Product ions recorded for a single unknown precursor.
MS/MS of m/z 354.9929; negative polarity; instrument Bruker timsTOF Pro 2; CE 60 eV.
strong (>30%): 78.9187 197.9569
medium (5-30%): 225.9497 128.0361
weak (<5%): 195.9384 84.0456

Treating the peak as [M-H]- leaves a neutral of 354.9929 + 1.0073 = 356.0002 Da.
The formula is C13H13BrN2O5 (-1.7 ppm, RDBE 8).
My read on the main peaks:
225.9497 C8H5BrNO2-, loss of C5H7NO3
197.9569 C7H5BrNO-, loss of C6H7NO4
128.0361 C5H6NO3-, loss of C8H6BrNO2
78.9187 Br-, loss of C13H12N2O5; bromide
Our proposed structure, O=C(O)CNC(=O)CCN1C(=O)COc2cc(Br)ccc21, matches the formula C13H13BrN2O5.
